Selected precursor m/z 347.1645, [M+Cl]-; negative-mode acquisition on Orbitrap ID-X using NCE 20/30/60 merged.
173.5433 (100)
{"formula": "C18H24N4O", "precursor_ion": "C18H24ClN4O-"}
